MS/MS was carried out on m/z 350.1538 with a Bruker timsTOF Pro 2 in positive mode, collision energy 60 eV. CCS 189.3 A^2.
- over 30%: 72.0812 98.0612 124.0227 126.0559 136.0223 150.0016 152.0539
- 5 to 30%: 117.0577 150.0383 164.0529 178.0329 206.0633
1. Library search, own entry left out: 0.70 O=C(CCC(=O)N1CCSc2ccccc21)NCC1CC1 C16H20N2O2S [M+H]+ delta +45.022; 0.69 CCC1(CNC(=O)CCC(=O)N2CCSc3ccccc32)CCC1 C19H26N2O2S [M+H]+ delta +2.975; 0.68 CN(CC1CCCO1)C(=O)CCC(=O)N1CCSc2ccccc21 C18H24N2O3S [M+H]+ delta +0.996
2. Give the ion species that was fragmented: [M+H]+
3. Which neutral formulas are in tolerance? C17H23N3O3S (+1.5 ppm), C13H27F3NO2PS (+3.7 ppm), C13H22F2N5O2P (-4.0 ppm), C19H21F2NO3 (-6.9 ppm), C14H25Cl2N5O (+8.3 ppm); 61 CHNOPSFCl formulas within 10 ppm
4. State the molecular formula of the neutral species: C17H23N3O3S
5. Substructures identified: amide, thioether, benzene ring
6. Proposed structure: CCNC(=O)C(C)NC(=O)CCC(=O)N1CCSc2ccccc21
